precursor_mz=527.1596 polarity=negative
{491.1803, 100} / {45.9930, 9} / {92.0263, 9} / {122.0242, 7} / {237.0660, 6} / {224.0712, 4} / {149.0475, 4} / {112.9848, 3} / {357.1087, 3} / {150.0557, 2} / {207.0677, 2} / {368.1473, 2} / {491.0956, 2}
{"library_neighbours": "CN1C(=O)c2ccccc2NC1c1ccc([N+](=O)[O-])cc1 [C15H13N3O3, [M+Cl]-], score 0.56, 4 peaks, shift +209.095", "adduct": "[M+Cl]-", "formula": "C27H28N2O7", "neutral_losses": "ClH (hydrogen chloride) to 491.1803", "name": "cilnidipine", "smiles": "C(C=Cc1ccccc1)OC(=O)C1=C(C)NC(C)=C(C(=O)OCCOC)C1c1cccc([N+](=O)[O-])c1", "instrument": "Orbitrap ID-X", "collision_energy": "NCE 15/20/60 merged"}
